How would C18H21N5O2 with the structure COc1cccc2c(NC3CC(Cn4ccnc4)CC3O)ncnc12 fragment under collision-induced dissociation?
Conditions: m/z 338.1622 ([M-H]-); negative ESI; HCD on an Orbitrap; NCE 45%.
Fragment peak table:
- +++ [> 30 %]: 67.0296 [C3H3N2-]	174.0667 [C9H8N3O-]	159.0432 [C8H5N3O-]
- ++ [5–30 %]: 186.0666 [C10H8N3O-]	160.0511 [C8H6N3O-]	83.0496 [C5H7O-]
- + [≤ 5 %]: 323.1374 [C17H17N5O2-]
